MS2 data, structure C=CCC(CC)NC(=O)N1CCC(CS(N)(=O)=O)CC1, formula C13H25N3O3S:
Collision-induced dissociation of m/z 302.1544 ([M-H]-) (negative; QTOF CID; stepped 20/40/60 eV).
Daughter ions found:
S 30-100% at m/z 177.070 [C6H13N2O2S-].
M 5-30% at m/z 78.973 [HNO2S-]; 79.981 [H2NO2S-].
Collision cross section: 179.5
